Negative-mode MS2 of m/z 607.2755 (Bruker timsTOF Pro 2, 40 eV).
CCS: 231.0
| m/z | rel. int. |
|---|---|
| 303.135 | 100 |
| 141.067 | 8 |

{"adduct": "[2M-H]-", "formula": "C16H20N2O4", "fragments": "303.135 C16H19N2O4-, 141.067 C6H9N2O2-", "smiles": "CC(C(=O)O)C(NC(=O)CN1CCCC1=O)c1ccccc1"}
